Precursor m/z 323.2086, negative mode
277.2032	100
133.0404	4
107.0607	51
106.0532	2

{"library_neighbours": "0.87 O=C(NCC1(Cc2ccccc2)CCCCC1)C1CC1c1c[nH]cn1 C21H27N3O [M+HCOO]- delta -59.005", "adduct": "[M+HCOO]-", "formula": "C15H26N4O", "fragments": "277.2032 C15H25N4O-, 133.0404 C7H5N2O-, 107.0607 C6H7N2-", "neutral_losses": "CH2O2 (formic acid from the adduct) to 277.2032", "groups": "amide, tertiary amine, imidazole", "smiles": "c1nc(C2CC2C(=O)NC(CC(C)C)CN(C)C)c[nH]1", "name": "(1RS,2RS)-N-[(2S)-1-(dimethylamino)-4-methylpentan-2-yl]-2-(1H-imidazol-4-yl)cyclopropane-1-carboxamide", "instrument": "Bruker timsTOF Pro 2", "collision_energy": "20/40/60 eV combined", "ccs": "182.5"}
